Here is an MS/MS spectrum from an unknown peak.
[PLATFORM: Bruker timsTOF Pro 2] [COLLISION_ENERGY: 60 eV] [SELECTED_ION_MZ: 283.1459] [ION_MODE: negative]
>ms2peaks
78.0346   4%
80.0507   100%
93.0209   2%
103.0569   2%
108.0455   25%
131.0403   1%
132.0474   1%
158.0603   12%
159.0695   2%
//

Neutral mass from [M-H]-: 283.1459 + 1.0073 = 284.1532 Da.
There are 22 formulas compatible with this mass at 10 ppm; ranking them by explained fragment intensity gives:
C10H20N8S 0.0 ppm, 100%
C17H20N2O2 +2.5 ppm, 99%
C10H17FN8O +7.9 ppm, 99%
C14H21FN2O3 -1.6 ppm, 92%
C14H24N2O2S -9.4 ppm, 92%
Tie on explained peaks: C17H20N2O2 vs C10H20N8S. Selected C17H20N2O2 at +2.5 ppm, RDBE 9.
Subformula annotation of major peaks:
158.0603 C10H8NO-, loss of C7H11NO
108.0455 C6H6NO-, loss of C11H13NO
80.0507 C5H6N-, loss of C12H13NO2
78.0346 C5H4N-, loss of C12H15NO2
Matched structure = N-(2,6-diethylphenyl)-1-methyl-2-oxo-1,2-dihydropyridine-4-carboxamide, C17H20N2O2, CCc1cccc(CC)c1NC(=O)c1ccn(C)c(=O)c1
